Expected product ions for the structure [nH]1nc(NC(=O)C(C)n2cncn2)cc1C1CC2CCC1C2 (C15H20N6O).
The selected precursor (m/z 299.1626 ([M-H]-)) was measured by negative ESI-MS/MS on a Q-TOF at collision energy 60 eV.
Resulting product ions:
Major (over 30%): [68.026 [C2H2N3-]; 176.119 [C10H14N3-]; 202.100 [C11H12N3O-]]
Moderate (5 to 30%): [121.026; 122.036 [C5H4N3O-]; 134.037 [C6H4N3O-]]
Minor (up to 5%): [66.037; 105.034; 108.060]
CCS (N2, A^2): 178.8
